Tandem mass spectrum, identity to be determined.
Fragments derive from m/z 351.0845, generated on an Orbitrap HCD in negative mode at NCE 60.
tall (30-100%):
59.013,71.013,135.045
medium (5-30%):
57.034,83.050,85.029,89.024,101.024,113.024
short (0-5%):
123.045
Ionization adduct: [M+Cl]-. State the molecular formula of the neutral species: C14H20O8. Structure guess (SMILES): OCC1OC(OCCc2ccc(O)c(O)c2)C(O)C(O)C1O. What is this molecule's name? dopaol beta-D-glucoside.
